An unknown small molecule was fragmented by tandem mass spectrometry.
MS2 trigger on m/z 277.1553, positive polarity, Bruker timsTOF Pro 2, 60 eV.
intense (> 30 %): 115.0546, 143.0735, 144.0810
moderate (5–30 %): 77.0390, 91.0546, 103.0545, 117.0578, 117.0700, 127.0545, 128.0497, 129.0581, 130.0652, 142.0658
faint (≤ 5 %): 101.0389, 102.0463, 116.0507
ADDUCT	[M+H]+
FORMULA	C15H20N2O3
SMILES	Cc1cn(CC(=O)NC(C)(CO)CO)c2ccccc12
